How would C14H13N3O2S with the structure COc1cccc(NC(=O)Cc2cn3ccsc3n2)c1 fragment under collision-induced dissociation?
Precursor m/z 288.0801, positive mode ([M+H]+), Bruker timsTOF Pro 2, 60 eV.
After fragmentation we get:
- Major (above 30% of base peak): 111.0020, 137.0175 [C6H5N2S+]
- Moderate (5-30%): 110.0067
